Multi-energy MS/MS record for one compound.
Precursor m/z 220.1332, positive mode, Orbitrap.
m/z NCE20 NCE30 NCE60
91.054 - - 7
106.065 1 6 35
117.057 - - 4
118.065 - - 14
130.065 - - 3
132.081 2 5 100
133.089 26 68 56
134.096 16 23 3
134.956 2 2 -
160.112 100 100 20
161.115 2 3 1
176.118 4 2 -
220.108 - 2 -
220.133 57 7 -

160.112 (C11H14N+) is most intense at low collision energy but is overtaken by 132.081 (C9H10N+) at high collision energy.
1. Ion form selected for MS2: [M+H]+
2. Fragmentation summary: 160.112 C11H14N+; 134.096 C9H12N+; 133.089 C9H11N+; 132.081 C9H10N+; 118.065 C8H8N+; 106.065 C7H8N+
3. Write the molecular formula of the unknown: C13H17NO2
4. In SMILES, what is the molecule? CC(CC(=O)O)N1CCCc2ccccc21
5. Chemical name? 3-(1,2,3,4-tetrahydroquinolin-1-yl)butanoic acid
